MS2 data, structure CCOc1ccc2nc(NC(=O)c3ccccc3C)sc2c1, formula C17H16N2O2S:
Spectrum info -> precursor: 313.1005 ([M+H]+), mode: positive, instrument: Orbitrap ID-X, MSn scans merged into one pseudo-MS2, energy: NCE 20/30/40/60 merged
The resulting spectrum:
{"masses": [119.049,91.054,65.038,313.101,109.065,63.023],
 "heights": [100,67,41,29,9,2]}
